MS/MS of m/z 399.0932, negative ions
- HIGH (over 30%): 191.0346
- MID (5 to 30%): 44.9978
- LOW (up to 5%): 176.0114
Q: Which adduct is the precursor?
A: [M+HCOO]-
Q: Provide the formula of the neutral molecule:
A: C16H18O9
Q: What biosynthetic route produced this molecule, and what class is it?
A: Shikimates and Phenylpropanoids > Coumarins > Simple coumarins
Q: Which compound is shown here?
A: Magnolioside
Q: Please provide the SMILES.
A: COc1cc2oc(=O)ccc2cc1OC1OC(CO)C(O)C(O)C1O
Q: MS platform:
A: Orbitrap ID-X
Q: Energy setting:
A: NCE 20%
